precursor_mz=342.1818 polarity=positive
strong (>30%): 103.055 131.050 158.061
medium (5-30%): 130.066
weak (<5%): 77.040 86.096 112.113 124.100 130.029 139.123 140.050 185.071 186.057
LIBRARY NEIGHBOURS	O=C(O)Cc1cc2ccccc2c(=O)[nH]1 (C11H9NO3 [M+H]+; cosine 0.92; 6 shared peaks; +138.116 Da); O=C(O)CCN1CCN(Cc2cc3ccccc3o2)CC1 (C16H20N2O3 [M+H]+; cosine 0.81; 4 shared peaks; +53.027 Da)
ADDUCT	[M+H]+
FORMULA	C19H23N3O3
DIAGNOSTIC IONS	86.096 = leucine/isoleucine immonium, 77.040 = phenyl
GROUPS	amide, lactam, benzene ring, pyridine, piperazine
SMILES	CC(C)CC1C(=O)NCCN1C(=O)Cc1cc2ccccc2c(=O)[nH]1
INSTRUMENT	Bruker timsTOF Pro 2
COLLISION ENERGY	60 eV
CCS	183.7
